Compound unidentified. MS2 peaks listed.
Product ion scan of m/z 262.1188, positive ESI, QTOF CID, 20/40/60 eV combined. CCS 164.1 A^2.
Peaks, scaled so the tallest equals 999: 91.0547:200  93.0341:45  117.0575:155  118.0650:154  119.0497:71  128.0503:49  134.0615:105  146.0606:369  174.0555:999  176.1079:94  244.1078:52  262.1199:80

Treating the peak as [M+H]+ leaves a neutral of 262.1188 - 1.0073 = 261.1115 Da.
15 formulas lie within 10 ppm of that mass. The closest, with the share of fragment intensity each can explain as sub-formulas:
C13H15N3O3 +0.7 ppm, 100%
C8H16ClN7O +4.0 ppm, 77%
C7H16N7O2P +4.6 ppm, 100%
Equal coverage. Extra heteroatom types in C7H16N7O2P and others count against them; C13H15N3O3 stands (+0.7 ppm, RDBE 8).
Consistent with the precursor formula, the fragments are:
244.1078 C13H14N3O2+, loss of water (H2O)
119.0497 C8H7O+, loss of C5H9N3O2
93.0341 C6H5O+, loss of C7H11N3O2
91.0547 C7H7+, loss of C6H9N3O3
Matched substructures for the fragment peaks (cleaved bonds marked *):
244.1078 *C(=O)c1nnn(-c2ccc(OC(C)C)cc2)c1C
93.0341 *Oc1ccc(*)cc1
Matched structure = 5-methyl-1-[4-(propan-2-yloxy)phenyl]-1H-1,2,3-triazole-4-carboxylic acid, C13H15N3O3, Cc1c(C(=O)O)nnn1-c1ccc(OC(C)C)cc1
